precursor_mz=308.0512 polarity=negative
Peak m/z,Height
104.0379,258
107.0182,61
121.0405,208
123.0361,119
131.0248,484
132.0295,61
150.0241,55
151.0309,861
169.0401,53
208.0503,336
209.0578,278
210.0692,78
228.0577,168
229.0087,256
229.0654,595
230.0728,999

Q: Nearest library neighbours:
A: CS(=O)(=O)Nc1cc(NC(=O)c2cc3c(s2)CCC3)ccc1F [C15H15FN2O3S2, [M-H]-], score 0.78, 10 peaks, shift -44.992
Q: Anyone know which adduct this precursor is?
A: [M-H]-
Q: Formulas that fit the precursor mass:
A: C13H12FN3O3S (+0.4 ppm), C11H14F2NO5P (+2.3 ppm), C7H18Cl2FN5OS (-2.7 ppm), C10H16NO8P (-9.3 ppm); 68 CHNOPSFCl formulas within 10 ppm
Q: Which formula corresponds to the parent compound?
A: C13H12FN3O3S
Q: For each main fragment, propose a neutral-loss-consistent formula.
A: 230.0728 C12H9FN3O-; 229.0654 C12H8FN3O-; 151.0309 C7H4FN2O-
Q: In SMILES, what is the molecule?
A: CS(=O)(=O)Nc1cc(NC(=O)c2ccccn2)ccc1F
Q: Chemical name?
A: N-(4-fluoro-3-methanesulfonamidophenyl)pyridine-2-carboxamide
Q: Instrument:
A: Bruker timsTOF Pro 2
Q: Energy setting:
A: 40 eV
Q: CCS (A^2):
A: 255.0
